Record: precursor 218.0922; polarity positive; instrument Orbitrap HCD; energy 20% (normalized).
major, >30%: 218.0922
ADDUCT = [M+H]+
CANDIDATE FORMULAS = C11H11N3O2 (-0.9 ppm), C8H15ClF3N (+1.9 ppm), C6H12ClN7 (+3.0 ppm)
FORMULA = C11H11N3O2
PRECURSOR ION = C11H12N3O2+
